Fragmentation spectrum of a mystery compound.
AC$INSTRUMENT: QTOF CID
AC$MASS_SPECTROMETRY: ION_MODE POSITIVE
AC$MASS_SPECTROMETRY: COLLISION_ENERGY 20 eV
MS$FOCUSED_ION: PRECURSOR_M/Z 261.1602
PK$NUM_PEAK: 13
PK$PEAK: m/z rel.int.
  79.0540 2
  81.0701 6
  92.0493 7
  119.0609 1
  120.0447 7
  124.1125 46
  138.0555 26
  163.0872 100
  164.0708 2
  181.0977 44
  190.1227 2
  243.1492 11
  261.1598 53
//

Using [M+H]+, the arithmetic 261.1602 - 1.0073 gives 260.1529 Da for M.
Even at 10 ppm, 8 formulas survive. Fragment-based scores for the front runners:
C8H20N8S -0.9 ppm, 52%
C15H20N2O2 +1.7 ppm, 100%
C10H21ClN6 +5.0 ppm, 79%
C8H17FN8O +7.6 ppm, 69%
Evidence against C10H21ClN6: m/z 243.1492 is matched only by C15H19N2O+ from C15H20N2O2.
The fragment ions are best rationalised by C15H20N2O2 (delta +1.7 ppm, RDBE 7).
How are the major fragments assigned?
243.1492 C15H19N2O+, loss of water (H2O)
181.0977 C9H13N2O2+, loss of C6H8
163.0872 C9H11N2O+, loss of C6H10O
138.0555 C7H8NO2+, loss of C8H13N
124.1125 C8H14N+, loss of C7H7NO2
120.0447 C7H6NO+, loss of C8H15NO
92.0493 C6H6N+, loss of C9H15NO2
Observed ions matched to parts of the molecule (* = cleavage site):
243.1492 *CCN(CC1(*)CCCC1)C(=O)c1cccc(C)n1
181.0977 *OCCN(*)C(=O)c1cccc(C)n1
120.0447 *C(=O)c1cccc(C)n1
92.0493 *c1cccc(C)n1
The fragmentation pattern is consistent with Cc1cccc(C(=O)N2CCOC3(CCCC3)C2)n1, formula C15H20N2O2.
